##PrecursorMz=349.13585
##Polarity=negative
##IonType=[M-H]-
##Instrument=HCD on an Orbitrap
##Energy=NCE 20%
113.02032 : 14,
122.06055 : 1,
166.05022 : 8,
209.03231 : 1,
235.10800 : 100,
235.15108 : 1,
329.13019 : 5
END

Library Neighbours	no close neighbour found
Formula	C18H20F2N2O3
Precursor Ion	C18H19F2N2O3-
Fragments	329.13019 C18H18FN2O3-, 235.10800 C12H15N2O3-, 113.02032 C6H3F2-
Smiles	CCc1cc(C(=O)NC(CC)C(O)c2c(F)cccc2F)cc(=O)[nH]1
